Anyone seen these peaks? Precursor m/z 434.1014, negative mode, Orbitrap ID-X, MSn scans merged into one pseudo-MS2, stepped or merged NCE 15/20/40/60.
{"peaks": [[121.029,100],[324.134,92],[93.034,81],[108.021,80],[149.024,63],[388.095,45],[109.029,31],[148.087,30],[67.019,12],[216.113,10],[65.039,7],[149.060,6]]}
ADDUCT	[M+HCOO]-
FORMULA	C18H19N3O5S
FRAGMENTS	324.134 C18H18N3O3-, 121.029 C7H5O2-, 93.034 C6H5O-
SMILES	CC1Oc2ccccc2OC1C(=O)Nc1ccc2c(c1)N(C)S(=O)(=O)N2C
